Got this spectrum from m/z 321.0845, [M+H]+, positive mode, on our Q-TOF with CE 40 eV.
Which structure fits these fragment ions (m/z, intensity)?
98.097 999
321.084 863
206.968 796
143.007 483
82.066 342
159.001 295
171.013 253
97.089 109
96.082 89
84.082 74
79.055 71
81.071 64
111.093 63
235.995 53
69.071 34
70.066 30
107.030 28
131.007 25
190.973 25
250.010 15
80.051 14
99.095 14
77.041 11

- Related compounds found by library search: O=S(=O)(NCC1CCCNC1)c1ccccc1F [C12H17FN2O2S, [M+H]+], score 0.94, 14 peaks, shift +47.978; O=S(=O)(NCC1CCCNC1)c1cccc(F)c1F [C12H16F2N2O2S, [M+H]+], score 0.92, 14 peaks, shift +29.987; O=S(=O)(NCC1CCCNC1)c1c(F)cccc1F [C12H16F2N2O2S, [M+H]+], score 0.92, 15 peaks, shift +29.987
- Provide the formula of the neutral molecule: C13H18ClFN2O2S
- Assign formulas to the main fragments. 206.968 C7H5ClFO2S+, 143.007 C7H5ClF+, 98.097 C6H12N+, 97.089 C6H11N+, 96.082 C6H10N+, 84.082 C5H10N+, 82.066 C5H8N+, 81.071 C6H9+
- Translate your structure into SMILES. Cc1cc(S(=O)(=O)NCC2CCCNC2)c(Cl)cc1F
